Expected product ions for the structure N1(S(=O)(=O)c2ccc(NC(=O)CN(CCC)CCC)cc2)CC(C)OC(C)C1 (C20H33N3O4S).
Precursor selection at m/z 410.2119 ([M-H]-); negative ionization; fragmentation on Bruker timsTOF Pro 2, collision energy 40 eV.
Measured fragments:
mass/charge: 118.029, 134.024, 155.005, 178.054, 181.992, 232.159, 269.097, 309.093, 410.213
intensity: 17, 2, 5, 4, 100, 29, 15, 8, 88
ion: C7H4NO-, -, C6H5NO2S-, C6H12NO3S-, C7H4NO3S-, -, -, C14H17N2O4S-, C20H32N3O4S-
Collision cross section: 211.1
